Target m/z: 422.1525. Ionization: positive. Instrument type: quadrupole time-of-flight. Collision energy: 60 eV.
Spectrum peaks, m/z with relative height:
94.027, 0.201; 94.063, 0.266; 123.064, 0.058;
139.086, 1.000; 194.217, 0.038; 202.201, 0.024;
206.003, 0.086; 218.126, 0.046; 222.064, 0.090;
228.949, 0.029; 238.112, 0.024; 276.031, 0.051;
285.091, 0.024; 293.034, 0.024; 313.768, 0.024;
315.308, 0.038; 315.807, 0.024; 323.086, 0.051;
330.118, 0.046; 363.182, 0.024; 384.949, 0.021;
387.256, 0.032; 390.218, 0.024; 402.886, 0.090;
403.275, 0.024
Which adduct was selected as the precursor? [M+Na]+. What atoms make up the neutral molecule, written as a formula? C18H26FN3O4S. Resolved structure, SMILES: CCN(CC)C(=O)CN(C)C(=O)C1CCCN1S(=O)(=O)c1ccc(F)cc1.
